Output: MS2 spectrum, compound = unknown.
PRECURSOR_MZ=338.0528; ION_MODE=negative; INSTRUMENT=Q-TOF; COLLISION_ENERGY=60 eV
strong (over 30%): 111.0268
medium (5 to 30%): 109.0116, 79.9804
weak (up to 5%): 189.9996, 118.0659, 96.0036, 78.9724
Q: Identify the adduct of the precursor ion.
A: [M-H]-
Q: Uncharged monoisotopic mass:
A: 339.0599
Q: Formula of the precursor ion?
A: C15H16NO4S2-
Q: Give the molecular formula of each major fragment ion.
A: 111.0268 C6H7S-, 109.0116 C6H5S-, 79.9804 H2NO2S-
Q: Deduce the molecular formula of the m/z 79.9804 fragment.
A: H2NO2S-
Q: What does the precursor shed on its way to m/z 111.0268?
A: C9H9NO4S
Q: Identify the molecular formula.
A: C15H17NO4S2
Q: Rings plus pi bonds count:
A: 8
Q: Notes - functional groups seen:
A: carboxylic acid, sulfonamide, benzene ring, thiophene
Q: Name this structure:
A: (2S)-2-(2,5-dimethylthiophene-3-sulfonamido)-3-phenylpropanoic acid
Q: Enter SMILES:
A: Cc1cc(S(=O)(=O)NC(Cc2ccccc2)C(=O)O)c(C)s1
